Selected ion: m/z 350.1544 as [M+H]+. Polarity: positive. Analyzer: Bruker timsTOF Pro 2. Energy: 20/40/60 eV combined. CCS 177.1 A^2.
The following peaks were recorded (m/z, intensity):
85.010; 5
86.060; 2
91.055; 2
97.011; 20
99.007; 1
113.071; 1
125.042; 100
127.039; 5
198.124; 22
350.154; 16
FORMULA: C17H23N3O3S
GROUPS: amide, morpholine, thiophene
SMILES: CC(C)c1nnc(C2CN(C(=O)C(C)(C)c3cccs3)CCO2)o1
